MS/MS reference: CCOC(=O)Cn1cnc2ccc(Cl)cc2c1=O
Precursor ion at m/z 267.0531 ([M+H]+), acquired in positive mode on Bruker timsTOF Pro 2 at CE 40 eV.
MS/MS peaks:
(126.011 6.8)
(154.006 10.5)
(163.006 8.1)
(163.990 7.0)
(166.006 8.1)
(181.017 100.0)
(182.001 15.8)
(239.023 19.5)
Ion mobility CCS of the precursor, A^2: 158.4
